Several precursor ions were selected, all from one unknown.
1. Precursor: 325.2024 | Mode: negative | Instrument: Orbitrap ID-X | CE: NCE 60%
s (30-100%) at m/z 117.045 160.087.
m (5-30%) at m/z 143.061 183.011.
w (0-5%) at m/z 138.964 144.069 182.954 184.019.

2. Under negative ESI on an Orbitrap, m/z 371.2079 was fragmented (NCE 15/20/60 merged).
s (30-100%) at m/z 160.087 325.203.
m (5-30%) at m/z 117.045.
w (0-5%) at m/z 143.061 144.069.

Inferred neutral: 326.2097 from 325.2024 as [M-H]-, 326.2097 from 371.2079 as [M+HCOO]-
1. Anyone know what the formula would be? C19H26N4O
2. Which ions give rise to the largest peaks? from the [M+HCOO]- precursor, 325.203 C19H25N4O-, 160.087 C9H10N3-, 117.045 C7H5N2-
3. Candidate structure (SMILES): c1cccc2nc(C(C)NC(=O)NC3CCC4CCCC4C3)[nH]c12
